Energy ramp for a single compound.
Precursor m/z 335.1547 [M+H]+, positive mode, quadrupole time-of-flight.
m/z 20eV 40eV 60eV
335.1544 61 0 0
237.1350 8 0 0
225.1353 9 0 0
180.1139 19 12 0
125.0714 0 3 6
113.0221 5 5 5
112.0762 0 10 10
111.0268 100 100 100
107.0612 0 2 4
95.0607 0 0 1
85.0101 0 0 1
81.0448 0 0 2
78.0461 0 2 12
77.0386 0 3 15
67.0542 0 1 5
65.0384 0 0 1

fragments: 180.1139 C9H14N3O+; 112.0762 C6H10NO+; 111.0268 C6H7S+
formula: C16H22N4O2S
smiles: Cc1ccc(CNC(=O)CN2CCOC(Cn3cccn3)C2)s1
